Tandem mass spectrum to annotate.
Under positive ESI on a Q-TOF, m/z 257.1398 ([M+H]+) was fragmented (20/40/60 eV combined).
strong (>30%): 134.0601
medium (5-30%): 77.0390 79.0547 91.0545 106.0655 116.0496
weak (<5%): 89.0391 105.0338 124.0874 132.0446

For [M+H]+ the neutral molecule weighs 257.1398 - 1.0073 = 256.1325.
Mass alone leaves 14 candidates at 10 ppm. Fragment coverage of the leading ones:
C14H16N4O +0.4 ppm, 100%
C11H17FN4O2 -4.0 ppm, 90%
C12H21N2O2P -6.0 ppm, 90%
C7H13FN10 +6.5 ppm, 100%
Fragment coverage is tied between C14H16N4O and C7H13FN10; the assignment is C14H16N4O (+0.4 ppm, RDBE 9).
What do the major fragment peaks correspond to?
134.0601 C8H8NO+, loss of C6H9N3
116.0496 C8H6N+, loss of C6H11N3O
106.0655 C7H8N+, loss of C7H9N3O
91.0545 C7H7+, loss of C7H10N4O
77.0390 C6H5+, loss of C8H12N4O; phenyl
Bond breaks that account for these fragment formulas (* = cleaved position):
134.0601 *C(=O)c1ccccc1NC
106.0655 *c1ccccc1NC
77.0390 *c1ccccc1*
Answer: N-methyl-2-{2H,4H,5H,6H,7H-pyrazolo[4,3-b]pyridine-4-carbonyl}aniline; C14H16N4O; CNc1ccccc1C(=O)N1CCCc2n[nH]cc21
